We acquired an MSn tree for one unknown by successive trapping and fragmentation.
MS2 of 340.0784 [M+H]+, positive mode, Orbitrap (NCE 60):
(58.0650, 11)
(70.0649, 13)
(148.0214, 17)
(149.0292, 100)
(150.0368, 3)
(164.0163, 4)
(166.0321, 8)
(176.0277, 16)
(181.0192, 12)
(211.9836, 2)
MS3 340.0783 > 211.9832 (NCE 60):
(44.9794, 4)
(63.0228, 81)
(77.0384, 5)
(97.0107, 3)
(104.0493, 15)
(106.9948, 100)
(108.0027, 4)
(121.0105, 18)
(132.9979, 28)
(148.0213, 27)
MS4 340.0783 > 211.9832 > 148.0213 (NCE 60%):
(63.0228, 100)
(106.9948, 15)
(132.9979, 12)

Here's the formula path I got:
C14H18N3O3S2+ -(C6H12N2O)-> C8H6NO2S2+ -(O2S)-> C8H6NS+
- Based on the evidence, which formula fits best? C14H17N3O3S2
- What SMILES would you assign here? CCC1C(=O)NCCN1S(=O)(=O)c1ccc2nc(C)sc2c1
